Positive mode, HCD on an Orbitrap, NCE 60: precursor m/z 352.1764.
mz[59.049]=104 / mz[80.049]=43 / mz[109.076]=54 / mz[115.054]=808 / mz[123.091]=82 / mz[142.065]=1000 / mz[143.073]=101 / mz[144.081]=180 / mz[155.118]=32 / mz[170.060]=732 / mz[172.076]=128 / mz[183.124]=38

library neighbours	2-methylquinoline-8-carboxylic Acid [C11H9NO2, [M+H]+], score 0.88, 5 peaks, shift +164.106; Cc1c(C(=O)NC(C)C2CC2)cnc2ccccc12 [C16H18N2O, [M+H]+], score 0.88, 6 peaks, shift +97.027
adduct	[M+H]+
formula	C19H21N5O2
fragments	170.060 C11H8NO+; 144.081 C10H10N+; 142.065 C10H8N+
name	3-[1-(2-methoxyethyl)-1H,4H,5H,6H,7H-[1,2,3]triazolo[4,5-c]pyridine-5-carbonyl]-4-methylquinoline
smiles	COCCn1nnc2c1CCN(C(=O)c1cnc3ccccc3c1C)C2
